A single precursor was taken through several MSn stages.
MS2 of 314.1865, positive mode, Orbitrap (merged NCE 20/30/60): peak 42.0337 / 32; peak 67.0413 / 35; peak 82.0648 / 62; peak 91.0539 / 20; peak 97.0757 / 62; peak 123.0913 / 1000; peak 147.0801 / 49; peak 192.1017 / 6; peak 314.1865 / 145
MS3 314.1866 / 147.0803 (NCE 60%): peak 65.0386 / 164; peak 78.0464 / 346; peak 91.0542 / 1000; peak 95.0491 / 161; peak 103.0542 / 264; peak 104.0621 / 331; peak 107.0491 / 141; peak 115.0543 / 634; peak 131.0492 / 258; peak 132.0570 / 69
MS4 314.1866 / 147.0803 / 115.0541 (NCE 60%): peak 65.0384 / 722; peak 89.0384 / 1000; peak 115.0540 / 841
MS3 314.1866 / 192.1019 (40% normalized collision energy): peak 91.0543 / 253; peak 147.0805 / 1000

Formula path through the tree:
C18H24N3O2+, minus C8H13N3O gives C10H11O+, minus CH4O gives C9H7+
C18H24N3O2+, minus C7H10N2 gives C11H14NO2+
adduct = [M+H]+
formula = C18H23N3O2
smiles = COc1ccc2c(c1)C(C(=O)NC(C)c1cn(C)nc1C)CC2
